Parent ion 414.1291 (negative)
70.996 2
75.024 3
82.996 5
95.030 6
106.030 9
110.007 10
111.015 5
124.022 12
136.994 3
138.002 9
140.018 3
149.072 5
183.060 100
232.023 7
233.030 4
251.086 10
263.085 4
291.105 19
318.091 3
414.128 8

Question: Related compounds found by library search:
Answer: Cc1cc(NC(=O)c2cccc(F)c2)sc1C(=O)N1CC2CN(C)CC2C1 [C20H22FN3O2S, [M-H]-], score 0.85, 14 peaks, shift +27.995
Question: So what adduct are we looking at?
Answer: [M-H]-
Question: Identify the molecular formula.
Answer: C21H22FN3O3S
Question: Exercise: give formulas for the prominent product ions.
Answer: 251.086 C12H15N2O2S-, 232.023 C12H7FNOS-, 183.060 C8H11N2OS-, 138.002 C6H4NOS-, 124.022 C6H6NS-, 110.007 C5H4NS-, 106.030 C6H4NO-, 95.030 C6H4F-
Question: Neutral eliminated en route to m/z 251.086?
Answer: C9H6FNO
Question: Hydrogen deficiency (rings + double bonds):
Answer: 12
Question: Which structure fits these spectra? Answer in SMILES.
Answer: N1CC2(CCN(C(=O)c3sc(NC(=O)c4cccc(F)c4)cc3C)CC2)CC1=O
Question: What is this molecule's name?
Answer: 3-fluoro-N-(4-methyl-5-{3-oxo-2,8-diazaspiro[4.5]decane-8-carbonyl}thiophen-2-yl)benzamide
Question: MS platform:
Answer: Bruker timsTOF Pro 2
Question: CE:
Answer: 60 eV
Question: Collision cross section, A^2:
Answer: 208.7
